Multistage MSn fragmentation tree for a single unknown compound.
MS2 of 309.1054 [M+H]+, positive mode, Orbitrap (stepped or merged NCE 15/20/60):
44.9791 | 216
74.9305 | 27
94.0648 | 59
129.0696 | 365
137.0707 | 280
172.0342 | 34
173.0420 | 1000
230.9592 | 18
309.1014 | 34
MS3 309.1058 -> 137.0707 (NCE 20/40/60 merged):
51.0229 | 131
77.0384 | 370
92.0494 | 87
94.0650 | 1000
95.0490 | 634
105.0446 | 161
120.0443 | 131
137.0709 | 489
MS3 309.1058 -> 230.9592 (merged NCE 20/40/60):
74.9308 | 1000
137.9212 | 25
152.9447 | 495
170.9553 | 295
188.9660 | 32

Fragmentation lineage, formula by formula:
C18H17N2OS+ -(C11H8S)-> C7H9N2O+
formula	C18H16N2OS
smiles	c1sccc1-c1ccccc1CNC(=O)Nc1ccccc1
name	1-phenyl-3-(2-(thiophen-3-yl)benzyl)urea
